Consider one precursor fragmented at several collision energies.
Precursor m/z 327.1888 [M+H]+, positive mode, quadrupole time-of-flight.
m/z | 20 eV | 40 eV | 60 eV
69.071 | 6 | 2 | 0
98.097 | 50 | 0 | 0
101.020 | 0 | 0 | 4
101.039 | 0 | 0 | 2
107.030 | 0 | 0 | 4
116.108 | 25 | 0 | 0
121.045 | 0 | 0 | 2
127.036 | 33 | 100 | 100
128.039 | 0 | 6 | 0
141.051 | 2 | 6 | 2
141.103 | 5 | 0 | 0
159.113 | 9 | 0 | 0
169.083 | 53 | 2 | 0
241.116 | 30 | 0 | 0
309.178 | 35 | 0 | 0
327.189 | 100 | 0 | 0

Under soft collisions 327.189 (C17H25F2N2O2+) leads; under hard collisions 127.036 (C7H5F2+) leads.
Fragments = 309.178 C17H23F2N2O+, 241.116 C12H15F2N2O+, 169.083 C10H11F2+, 127.036 C7H5F2+, 116.108 C6H14NO+, 98.097 C6H12N+
Formula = C17H24F2N2O2
Smiles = CC(C)C(NC(=O)N1CC(C(C)(C)O)C1)c1ccc(F)cc1F
